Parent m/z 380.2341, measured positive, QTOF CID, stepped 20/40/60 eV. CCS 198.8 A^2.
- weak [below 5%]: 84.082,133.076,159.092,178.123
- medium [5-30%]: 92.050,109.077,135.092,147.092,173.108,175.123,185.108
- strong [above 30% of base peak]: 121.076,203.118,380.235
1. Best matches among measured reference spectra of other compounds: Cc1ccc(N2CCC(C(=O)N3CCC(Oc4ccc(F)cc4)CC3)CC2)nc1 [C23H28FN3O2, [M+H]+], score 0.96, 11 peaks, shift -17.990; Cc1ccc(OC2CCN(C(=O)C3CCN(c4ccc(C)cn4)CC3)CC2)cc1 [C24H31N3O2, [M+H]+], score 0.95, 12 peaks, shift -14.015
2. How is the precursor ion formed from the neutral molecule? [M+H]+
3. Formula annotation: C23H29N3O2
4. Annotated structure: Cc1ccc(N2CCC(C(=O)N3CCC(Oc4ccccc4)CC3)CC2)nc1
